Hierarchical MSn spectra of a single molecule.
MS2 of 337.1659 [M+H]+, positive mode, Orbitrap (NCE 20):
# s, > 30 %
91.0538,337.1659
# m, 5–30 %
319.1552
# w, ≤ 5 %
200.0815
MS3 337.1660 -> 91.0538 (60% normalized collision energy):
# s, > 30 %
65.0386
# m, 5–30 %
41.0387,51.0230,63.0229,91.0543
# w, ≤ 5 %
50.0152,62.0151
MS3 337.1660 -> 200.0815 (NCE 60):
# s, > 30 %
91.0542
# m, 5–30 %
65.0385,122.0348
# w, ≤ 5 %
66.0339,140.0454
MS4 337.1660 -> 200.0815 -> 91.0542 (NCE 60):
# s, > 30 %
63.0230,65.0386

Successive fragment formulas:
C19H21N4O2+ -(C12H14N4O2)-> C7H7+
C19H21N4O2+ -(C8H11NO)-> C11H10N3O+ -(C4H3N3O)-> C7H7+
Write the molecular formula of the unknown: C19H20N4O2. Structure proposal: O=C(Nc1ccn(Cc2ccccc2)n1)c1noc2c1CCCCC2.
